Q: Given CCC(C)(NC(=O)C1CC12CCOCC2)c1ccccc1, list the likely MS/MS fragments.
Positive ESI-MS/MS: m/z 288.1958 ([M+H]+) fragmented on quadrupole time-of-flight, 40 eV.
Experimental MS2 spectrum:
<peaks>
• 77.0388 [12]
• 91.0545 [100]
• 93.0701 [25]
• 105.0702 [6]
• 133.1012 [10]
• 139.0760 [6]
</peaks>
